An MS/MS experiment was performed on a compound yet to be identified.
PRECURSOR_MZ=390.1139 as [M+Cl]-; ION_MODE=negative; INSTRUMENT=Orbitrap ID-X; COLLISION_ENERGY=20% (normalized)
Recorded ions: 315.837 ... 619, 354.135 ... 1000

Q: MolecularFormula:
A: C18H18FN5O2
Q: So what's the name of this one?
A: Repotrectinib
Q: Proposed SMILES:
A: CC1CNC(=O)c2cnn3ccc(nc23)NC(C)c2cc(F)ccc2O1
